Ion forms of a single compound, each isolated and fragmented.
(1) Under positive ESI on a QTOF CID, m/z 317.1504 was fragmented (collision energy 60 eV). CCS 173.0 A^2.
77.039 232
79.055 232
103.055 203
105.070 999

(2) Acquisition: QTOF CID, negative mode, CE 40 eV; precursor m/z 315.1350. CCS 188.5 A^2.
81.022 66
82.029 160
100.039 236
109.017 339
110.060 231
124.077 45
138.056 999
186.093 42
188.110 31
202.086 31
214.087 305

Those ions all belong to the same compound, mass 316.1431 from 317.1504 as [M+H]+, 316.1423 from 315.1350 as [M-H]-.
Assigned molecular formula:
C17H20N2O4
Write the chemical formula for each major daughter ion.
from the [M+H]+ precursor, 105.070 C8H9+, 103.055 C8H7+, 79.055 C6H7+, 77.039 C6H5+
Name:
1-{1-[(4-methylphenyl)methyl]-5-oxopyrrolidine-3-amido}cyclopropane-1-carboxylic acid
Structure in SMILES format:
Cc1ccc(CN2CC(C(=O)NC3(C(=O)O)CC3)CC2=O)cc1
